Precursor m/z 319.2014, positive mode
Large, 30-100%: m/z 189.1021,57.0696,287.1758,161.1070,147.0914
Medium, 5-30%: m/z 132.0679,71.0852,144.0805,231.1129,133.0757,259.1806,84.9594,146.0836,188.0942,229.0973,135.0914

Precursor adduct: [M+H]+. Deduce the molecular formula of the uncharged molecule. C18H26N2O3. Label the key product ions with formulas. 287.1758 C17H23N2O2+, 189.1021 C11H13N2O+, 161.1070 C10H13N2+, 147.0914 C9H11N2+, 57.0696 C4H9+. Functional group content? amide; lactam; methoxy; benzene ring. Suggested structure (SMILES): COCCN1C(=O)CCc2cc(NC(=O)CC(C)(C)C)ccc21. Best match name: N-[1-(2-METHOXYETHYL)-2-OXO-1,2,3,4-TETRAHYDROQUINOLIN-6-YL]-3,3-DIMETHYLBUTANAMIDE. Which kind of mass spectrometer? Orbitrap ID-X. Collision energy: NCE 60%.
